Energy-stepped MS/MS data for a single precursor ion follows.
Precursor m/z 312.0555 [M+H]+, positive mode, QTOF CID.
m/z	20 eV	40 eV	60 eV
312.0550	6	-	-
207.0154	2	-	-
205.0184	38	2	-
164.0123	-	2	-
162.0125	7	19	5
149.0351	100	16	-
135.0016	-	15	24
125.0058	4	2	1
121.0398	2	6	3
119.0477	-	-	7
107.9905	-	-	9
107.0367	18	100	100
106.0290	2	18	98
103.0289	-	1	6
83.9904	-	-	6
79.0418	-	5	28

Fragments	162.0125 C7H4N3S+, 149.0351 C7H5N2O2+, 135.0016 C6H3N2S+
Formula	C14H9N5O2S
Smiles	Cc1occc1-c1nnc(Sc2ccc3nccnc3n2)o1
